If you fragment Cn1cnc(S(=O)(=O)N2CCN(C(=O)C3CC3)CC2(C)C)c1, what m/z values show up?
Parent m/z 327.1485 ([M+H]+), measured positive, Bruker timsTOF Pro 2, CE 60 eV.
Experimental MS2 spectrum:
+++ [over 30%]: 69.034 [C4H5O+],82.053 [C4H6N2+],83.060 [C4H7N2+],162.034,166.123 [C10H16NO+] | ++ [5 to 30%]: 81.045 [C4H5N2+],82.065 [C5H8N+],84.081 [C5H10N+],95.085,96.081 [C6H10N+],98.097 [C6H12N+],112.076 [C6H10NO+],136.076 [C8H10NO+],145.007 [C4H5N2O2S+],147.022 [C4H7N2O2S+],150.092 [C9H12NO+]
Collision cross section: 171.5
